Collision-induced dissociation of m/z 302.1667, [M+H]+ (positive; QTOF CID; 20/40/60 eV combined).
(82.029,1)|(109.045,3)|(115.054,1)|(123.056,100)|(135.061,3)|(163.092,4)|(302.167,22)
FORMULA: C17H20FN3O
DIAGNOSTIC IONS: 109.045 = fluorobenzyl
GROUPS: amide; benzene ring; pyrazole; aryl fluoride
SMILES: Cc1nn(C)cc1C(=O)N1C(C)Cc2cc(F)ccc2C1C
